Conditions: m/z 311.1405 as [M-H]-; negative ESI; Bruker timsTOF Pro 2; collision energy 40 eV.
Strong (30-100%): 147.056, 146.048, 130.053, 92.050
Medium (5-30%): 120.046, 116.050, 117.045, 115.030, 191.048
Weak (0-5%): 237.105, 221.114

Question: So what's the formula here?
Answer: C18H20N2O3
Question: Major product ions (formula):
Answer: 147.056 C8H7N2O-, 146.048 C8H6N2O-, 92.050 C6H6N-
Question: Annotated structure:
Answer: CCOC(=O)C(Cc1ccccc1)NC(=O)c1ccc(C)nc1
